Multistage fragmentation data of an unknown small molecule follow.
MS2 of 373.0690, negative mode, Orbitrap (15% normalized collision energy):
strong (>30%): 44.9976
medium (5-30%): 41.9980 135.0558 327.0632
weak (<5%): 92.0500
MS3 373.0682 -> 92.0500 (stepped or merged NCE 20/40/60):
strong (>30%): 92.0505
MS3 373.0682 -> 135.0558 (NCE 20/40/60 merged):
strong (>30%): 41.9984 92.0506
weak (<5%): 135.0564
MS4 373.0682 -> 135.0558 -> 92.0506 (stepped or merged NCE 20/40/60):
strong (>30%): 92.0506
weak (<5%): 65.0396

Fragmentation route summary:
C18H17N2O3S2- -(C12H11NO3S2)-> C6H6N-
C18H17N2O3S2- -(C11H10O2S2)-> C7H7N2O- -(CHNO)-> C6H6N-
adduct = [M+HCOO]-
formula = C17H16N2OS2
smiles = O=C(NCCc1ccc(-c2cccs2)s1)Nc1ccccc1
